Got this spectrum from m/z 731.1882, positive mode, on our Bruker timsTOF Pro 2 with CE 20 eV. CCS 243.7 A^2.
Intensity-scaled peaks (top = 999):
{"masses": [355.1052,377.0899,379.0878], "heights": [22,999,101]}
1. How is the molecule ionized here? [2M+Na]+
2. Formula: C14H18N4O5S
